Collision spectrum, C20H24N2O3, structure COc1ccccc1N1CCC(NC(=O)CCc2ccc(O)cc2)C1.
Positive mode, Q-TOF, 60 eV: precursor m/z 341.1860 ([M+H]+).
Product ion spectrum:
ms2 = [(77.039,177),(79.055,41),(91.055,32),(104.050,54),(105.058,110),(107.050,999),(117.057,37),(120.045,270),(121.052,155),(133.053,647),(136.076,63),(144.081,44),(146.061,81),(148.076,35),(160.076,307),(176.108,128)]
